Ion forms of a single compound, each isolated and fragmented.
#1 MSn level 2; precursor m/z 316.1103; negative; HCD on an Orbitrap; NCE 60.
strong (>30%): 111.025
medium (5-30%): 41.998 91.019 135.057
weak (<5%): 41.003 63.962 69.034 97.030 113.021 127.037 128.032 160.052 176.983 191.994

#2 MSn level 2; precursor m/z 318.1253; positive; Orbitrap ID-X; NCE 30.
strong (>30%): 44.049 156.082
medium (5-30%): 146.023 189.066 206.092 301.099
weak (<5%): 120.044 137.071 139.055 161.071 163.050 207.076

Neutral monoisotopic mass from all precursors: 317.1176 from 316.1103 as [M-H]-; 317.1180 from 318.1253 as [M+H]+.
Assigned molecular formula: C16H16FN3O3. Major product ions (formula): from the [M-H]- precursor, 160.052 C8H6N3O-; 135.057 C7H7N2O-; 111.025 C6H4FO-; 91.019 C6H3O-; 41.998 CNO-. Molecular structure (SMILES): NC(=O)c1cccc(NC(=O)NCCOc2ccc(F)cc2)c1.
